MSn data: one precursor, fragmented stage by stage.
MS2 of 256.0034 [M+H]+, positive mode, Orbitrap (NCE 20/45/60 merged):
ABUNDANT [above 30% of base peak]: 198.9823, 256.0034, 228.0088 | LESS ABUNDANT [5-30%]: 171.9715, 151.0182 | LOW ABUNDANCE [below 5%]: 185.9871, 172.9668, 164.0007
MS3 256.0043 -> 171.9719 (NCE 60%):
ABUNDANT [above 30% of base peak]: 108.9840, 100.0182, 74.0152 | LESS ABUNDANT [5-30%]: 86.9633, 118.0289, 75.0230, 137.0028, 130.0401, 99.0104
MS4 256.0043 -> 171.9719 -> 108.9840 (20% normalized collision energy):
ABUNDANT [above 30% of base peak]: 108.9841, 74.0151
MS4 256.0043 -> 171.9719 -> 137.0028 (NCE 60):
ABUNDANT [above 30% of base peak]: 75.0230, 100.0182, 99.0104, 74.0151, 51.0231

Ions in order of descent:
C10H8Cl2N3O+ -(C3H4N2O)-> C7H4Cl2N+ -(CH2ClN)-> C6H2Cl+
C10H8Cl2N3O+ -(C3H4N2O)-> C7H4Cl2N+ -(Cl)-> C7H4ClN+
- Give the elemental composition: C10H7Cl2N3O
- Can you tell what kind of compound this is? Benzodiazines
- Which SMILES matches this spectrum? O=C1CN2Cc3c(ccc(Cl)c3Cl)NC2=N1
- Name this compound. anagrelide
